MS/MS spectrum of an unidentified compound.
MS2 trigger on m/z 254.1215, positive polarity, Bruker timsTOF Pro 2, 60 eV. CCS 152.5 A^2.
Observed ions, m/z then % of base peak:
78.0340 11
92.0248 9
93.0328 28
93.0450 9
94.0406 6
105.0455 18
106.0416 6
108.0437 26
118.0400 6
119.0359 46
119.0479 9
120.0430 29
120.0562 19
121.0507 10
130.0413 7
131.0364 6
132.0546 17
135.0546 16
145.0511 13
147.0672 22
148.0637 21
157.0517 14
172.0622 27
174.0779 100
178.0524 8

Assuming [M+H]+, subtracting the adduct gives 254.1215 - 1.0073 = 253.1142 Da for the neutral.
Tolerance 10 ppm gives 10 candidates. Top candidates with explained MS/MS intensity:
C11H13F2N5 +1.3 ppm, 92%
C13H19NO2S +2.3 ppm, 41%
C6H16FN7OS +8.4 ppm, 49%
Since C11H13F2N5 explains more fragment intensity than any rival, it was chosen (+1.3 ppm, RDBE 7).
Major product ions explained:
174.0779 C8H8N5+, loss of C3H6F2
172.0622 C8H6N5+, loss of C3H8F2
157.0517 C8H5N4+, loss of C3H9F2N
148.0637 C6H6N5+, loss of C5H8F2
147.0672 C7H7N4+, loss of C4H7F2N
145.0511 C7H5N4+, loss of C4H9F2N
135.0546 C5H5N5+, loss of C6H9F2
120.0430 C5H4N4+, loss of C6H10F2N
119.0359 C5H3N4+, loss of C6H11F2N
Substructures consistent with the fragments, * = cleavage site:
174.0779 *Nc1ncnc2c1ncn2C1CC1
172.0622 *Nc1ncnc2c1ncn2C1CC1
157.0517 *c1ncnc2c1ncn2C1CC1
148.0637 *CNc1ncnc2c1ncn2*
It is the C11H13F2N5 compound drawn as CC(F)(F)CNc1ncnc2c1ncn2C1CC1.
